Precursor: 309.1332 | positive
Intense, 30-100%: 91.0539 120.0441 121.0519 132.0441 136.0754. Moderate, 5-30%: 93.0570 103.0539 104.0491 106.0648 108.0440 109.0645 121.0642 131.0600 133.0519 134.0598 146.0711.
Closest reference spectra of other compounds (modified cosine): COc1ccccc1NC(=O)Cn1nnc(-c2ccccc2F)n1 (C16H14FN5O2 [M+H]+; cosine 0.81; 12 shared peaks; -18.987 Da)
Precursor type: [M+H]+
Which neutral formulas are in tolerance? C10H21FN6S2 (+2.0 ppm), C14H20ClF3N2 (-2.6 ppm), C17H16N4O2 (-4.6 ppm), C9H17FN6O5 (+4.8 ppm); 20 CHNOPSFCl formulas within 5 ppm
Formula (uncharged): C17H16N4O2
Q: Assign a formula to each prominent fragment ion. 136.0754 C8H10NO+; 132.0441 C8H6NO+; 91.0539 C7H7+
Rings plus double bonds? 12
Predicted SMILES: COc1ccccc1NC(=O)Cn1cc(-c2ccccc2)nn1
MS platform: Orbitrap ID-X
Collision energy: NCE 60
